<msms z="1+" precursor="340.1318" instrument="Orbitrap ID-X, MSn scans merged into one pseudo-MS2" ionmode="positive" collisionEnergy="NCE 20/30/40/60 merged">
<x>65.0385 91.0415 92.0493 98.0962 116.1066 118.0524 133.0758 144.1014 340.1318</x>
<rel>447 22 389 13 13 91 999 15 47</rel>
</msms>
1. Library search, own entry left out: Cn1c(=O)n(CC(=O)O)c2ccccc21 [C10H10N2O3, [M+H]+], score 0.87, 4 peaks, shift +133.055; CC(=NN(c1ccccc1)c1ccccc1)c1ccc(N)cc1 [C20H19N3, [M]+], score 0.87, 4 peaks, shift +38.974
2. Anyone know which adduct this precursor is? [M+H]+
3. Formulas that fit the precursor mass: C10H22ClN7O2S (+0.3 ppm), C9H22N7O3PS (+0.8 ppm), C15H21N3O4S (-2.2 ppm), C15H27ClFNS2 (-3.6 ppm); 30 CHNOPSFCl formulas within 5 ppm
4. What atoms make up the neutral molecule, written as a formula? C15H21N3O4S
5. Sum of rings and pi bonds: 7
6. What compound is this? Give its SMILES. CC1CN(C(=O)CN2c3ccccc3N(C)S2(=O)=O)CC(C)O1
